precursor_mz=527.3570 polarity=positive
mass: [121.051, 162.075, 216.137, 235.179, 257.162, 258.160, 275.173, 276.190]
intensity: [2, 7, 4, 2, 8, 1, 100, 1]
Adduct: [2M+Na]+
Neutral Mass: 252.1838
Formula: C14H24N2O2
Fragments: 275.173 C14H24N2NaO2+, 257.162 C14H22N2NaO+, 216.137 C12H19NNaO+
Smiles: C1CC=C(CN2CCCC(O)(CC(N)=O)C2)CC1
Instrument: Bruker timsTOF Pro 2
Collision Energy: 60 eV
Ccs: 230.3
